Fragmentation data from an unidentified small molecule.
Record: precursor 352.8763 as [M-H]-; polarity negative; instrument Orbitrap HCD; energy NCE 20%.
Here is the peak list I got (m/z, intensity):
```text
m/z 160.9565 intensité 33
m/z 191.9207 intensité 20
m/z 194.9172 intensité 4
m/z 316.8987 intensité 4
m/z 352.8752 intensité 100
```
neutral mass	353.8843
precursor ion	C12H5Cl4O2S-
fragments	316.8987 C12H4Cl3O2S-, 191.9207 C6H2Cl2OS-, 160.9565 C6H3Cl2O-
neutral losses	ClH (hydrogen chloride) to 316.8987
formula	C12H6Cl4O2S
rdbe	8
class	Organosulfur compounds > Thioethers > Aryl thioethers
groups	phenol; benzene ring; aryl chloride
smiles	c1(O)c(Cl)cc(Cl)cc1Sc1cc(Cl)cc(Cl)c1O
name	bithionol
